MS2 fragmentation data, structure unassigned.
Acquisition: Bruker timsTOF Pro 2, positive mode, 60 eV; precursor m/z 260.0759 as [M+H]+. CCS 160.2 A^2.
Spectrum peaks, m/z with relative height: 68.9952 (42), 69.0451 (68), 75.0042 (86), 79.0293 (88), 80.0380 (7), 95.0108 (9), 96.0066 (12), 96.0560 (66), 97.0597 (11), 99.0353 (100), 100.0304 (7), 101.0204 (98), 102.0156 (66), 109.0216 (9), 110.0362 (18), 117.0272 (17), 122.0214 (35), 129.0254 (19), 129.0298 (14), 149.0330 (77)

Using [M+H]+, the arithmetic 260.0759 - 1.0073 gives 259.0686 Da for M.
Got 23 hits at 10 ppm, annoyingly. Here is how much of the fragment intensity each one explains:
C9H8F3N5O +2.0 ppm, 97%
C6H9F4N5O2 -2.4 ppm, 86%
C7H13F3N3O2P -4.3 ppm, 86%
C9H11F2N5S -6.6 ppm, 76%
Formula C9H8F3N5O matches the most product ion signal (+2.0 ppm, 7 rings plus double bonds).
Identify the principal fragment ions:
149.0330 C5H4F3N2+, loss of C4H5N3O
129.0254 C5H3F2N2+, loss of C4H6FN3O
99.0353 C4H4FN2+, loss of C5H5F2N3O
96.0560 C4H6N3+, loss of C5H3F3N2O
79.0293 C4H3N2+, loss of C5H6F3N3O
69.0451 C3H5N2+, loss of C6H4F3N3O
68.9952 CF3+, loss of C8H9N5O
Product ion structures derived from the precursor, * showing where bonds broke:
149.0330 *Cn1ccc(C(F)(F)F)n1
79.0293 *Cn1ccc(*)n1
69.0451 *c1cn[nH]c1
68.9952 *C(F)(F)F
It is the C9H8F3N5O compound drawn as O=C(Cn1ccc(C(F)(F)F)n1)Nc1cn[nH]c1.
